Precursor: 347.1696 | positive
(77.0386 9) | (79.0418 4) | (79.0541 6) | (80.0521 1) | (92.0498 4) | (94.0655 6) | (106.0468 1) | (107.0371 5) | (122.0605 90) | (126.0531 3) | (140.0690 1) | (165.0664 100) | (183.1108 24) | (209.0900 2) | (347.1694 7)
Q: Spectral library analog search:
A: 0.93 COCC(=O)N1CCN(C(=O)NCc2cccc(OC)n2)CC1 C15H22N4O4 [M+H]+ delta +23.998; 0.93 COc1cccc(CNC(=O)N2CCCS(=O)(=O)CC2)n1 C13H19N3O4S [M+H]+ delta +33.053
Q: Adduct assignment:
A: [M+H]+
Q: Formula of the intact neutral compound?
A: C15H21F3N4O2
Q: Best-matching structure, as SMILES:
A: N1(CC(F)(F)F)CCN(C(=O)NCc2cccc(OC)n2)CC1C
Q: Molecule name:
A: N-[(6-methoxypyridin-2-yl)methyl]-3-methyl-4-(2,2,2-trifluoroethyl)piperazine-1-carboxamide
Q: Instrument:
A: Bruker timsTOF Pro 2
Q: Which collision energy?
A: 20/40/60 eV combined
Q: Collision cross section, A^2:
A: 178.6
